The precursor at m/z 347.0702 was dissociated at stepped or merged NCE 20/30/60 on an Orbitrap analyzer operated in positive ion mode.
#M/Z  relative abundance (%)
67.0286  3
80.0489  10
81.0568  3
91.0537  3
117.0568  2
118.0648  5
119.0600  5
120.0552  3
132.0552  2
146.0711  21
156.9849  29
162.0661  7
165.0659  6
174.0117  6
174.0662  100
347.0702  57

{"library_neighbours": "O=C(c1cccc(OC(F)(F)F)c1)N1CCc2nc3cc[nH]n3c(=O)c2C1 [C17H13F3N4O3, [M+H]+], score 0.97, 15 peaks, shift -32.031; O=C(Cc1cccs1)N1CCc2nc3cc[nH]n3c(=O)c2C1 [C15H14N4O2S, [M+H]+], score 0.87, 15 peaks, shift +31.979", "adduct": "[M+H]+", "formula": "C16H12ClFN4O2", "fragments": "174.0662 C9H8N3O+; 174.0117 C7H6ClFNO+; 162.0661 C8H8N3O+; 156.9849 C7H3ClFO+; 146.0711 C8H8N3+", "smiles": "O=C(c1cc(F)ccc1Cl)N1CCc2nc3cc[nH]n3c(=O)c2C1"}
